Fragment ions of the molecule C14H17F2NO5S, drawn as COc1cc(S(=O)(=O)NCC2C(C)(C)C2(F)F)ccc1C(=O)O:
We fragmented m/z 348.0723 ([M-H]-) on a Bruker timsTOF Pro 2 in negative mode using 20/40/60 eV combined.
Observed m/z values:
mz,intensity,formula
304.0833,100,C13H16F2NO3S-
186.0235,50,C7H8NO3S-
171.0085,25,
254.0862,10,C12H16NO3S-
348.0726,9,C14H16F2NO5S-
284.0789,8,
107.0503,6,C7H7O-
107.0377,6,
264.0708,4,
156.0129,3,C6H6NO2S-
122.0610,3,
79.9811,2,H2NO2S-
